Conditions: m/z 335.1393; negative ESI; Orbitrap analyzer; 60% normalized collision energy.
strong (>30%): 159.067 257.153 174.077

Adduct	[M+Cl]-
Formula	C15H20N6O
Rdbe	9
Smiles	CC(=O)N1CCC(Nc2ccc3nnc(C4CC4)n3n2)CC1
